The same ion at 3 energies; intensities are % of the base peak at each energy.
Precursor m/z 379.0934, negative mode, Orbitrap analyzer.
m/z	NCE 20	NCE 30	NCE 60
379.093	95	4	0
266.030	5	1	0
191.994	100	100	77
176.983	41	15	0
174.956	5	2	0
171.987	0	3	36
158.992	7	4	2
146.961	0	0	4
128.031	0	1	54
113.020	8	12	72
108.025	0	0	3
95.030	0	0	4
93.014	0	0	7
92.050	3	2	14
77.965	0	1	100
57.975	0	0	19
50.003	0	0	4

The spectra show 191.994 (C6H4F2NO2S-) as the strongest signal at low energy, with 77.965 (NO2S-) taking its place at high energy.
adduct: [M-H]-
fragments: 191.994 C6H4F2NO2S-; 176.983 C6H3F2O2S-; 113.020 C6H3F2-; 92.050 C6H6N-; 77.965 NO2S-; 57.975 CNS-
formula: C18H18F2N2O3S
smiles: O=C(Nc1ccccc1)C1CCN(S(=O)(=O)c2cccc(F)c2F)CC1
